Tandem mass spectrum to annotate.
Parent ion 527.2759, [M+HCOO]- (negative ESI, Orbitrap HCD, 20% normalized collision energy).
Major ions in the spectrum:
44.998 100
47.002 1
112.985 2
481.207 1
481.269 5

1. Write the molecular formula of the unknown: C28H38N2O5
2. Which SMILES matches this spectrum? CCOc1cc(CNC(=O)C2CCCN(C(=O)c3cc(C)cc(C)c3)C2)cc(OCC)c1OCC
3. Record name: 1-(3,5-dimethylbenzoyl)-N-[(3,4,5-triethoxyphenyl)methyl]piperidine-3-carboxamide
